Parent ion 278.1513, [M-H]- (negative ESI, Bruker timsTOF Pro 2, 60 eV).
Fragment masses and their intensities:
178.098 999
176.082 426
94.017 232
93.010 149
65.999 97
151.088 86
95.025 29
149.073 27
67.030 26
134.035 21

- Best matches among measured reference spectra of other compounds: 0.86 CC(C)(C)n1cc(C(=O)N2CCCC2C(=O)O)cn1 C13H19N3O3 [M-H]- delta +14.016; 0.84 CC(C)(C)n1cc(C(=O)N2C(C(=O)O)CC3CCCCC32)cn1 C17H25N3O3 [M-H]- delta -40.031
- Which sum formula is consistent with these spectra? C14H21N3O3
- Major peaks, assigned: 178.098 C9H12N3O-, 176.082 C9H10N3O-, 94.017 C4H2N2O-
- Structural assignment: CC(C)(C)n1cc(C(=O)N2CCCCC2C(=O)O)cn1
